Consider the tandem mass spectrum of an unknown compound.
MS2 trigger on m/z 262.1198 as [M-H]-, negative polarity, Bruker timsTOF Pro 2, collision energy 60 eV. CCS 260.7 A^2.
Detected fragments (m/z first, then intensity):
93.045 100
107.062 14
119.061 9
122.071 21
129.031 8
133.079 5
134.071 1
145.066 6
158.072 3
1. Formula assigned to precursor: C13H16N3O3-
2. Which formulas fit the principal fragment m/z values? 158.072 C9H8N3-, 122.071 C6H8N3-, 93.045 C5H5N2-
3. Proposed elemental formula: C13H17N3O3
4. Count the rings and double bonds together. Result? 7
5. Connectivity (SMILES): Cc1nccc(C(=O)N2CCCCCC2C(=O)O)n1
